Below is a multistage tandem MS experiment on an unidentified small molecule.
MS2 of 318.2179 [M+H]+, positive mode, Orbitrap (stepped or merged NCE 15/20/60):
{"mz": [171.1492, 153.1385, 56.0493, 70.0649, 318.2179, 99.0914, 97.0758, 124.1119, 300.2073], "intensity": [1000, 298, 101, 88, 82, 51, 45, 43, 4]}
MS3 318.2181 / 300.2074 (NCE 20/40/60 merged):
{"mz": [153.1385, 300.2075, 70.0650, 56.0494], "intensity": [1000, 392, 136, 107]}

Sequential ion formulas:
C18H28N3O2+, minus H2O gives C18H26N3O+
Q: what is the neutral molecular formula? C18H27N3O2. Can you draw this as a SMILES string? O=C(NCCc1ccccc1)N1CCN(CC(O)C2CC2)CC1.
